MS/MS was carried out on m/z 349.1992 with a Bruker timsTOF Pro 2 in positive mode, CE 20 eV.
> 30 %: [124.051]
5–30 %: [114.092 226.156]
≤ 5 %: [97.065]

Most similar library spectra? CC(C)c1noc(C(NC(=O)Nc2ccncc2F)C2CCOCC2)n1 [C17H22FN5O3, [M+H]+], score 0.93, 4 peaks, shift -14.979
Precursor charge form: [M+H]+
Monoisotopic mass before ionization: 348.1910
Formulas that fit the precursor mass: C16H24N6O3 (+2.7 ppm), C13H28ClF3N4O (+4.5 ppm), C17H29FO6 (-8.3 ppm), C24H25FO (+8.6 ppm); 37 CHNOPSFCl formulas within 10 ppm
Based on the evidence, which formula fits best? C16H24N6O3
Report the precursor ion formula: C16H25N6O3+
Give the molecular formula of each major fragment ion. 226.156 C11H20N3O2+, 124.051 C5H6N3O+, 114.092 C6H12NO+
RDBE: 8
Structural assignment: CC(C)c1noc(C(NC(=O)Nc2ccnn2C)C2CCOCC2)n1
Q: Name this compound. 3-(1-methyl-1H-pyrazol-5-yl)-1-[(oxan-4-yl)[3-(propan-2-yl)-1,2,4-oxadiazol-5-yl]methyl]urea
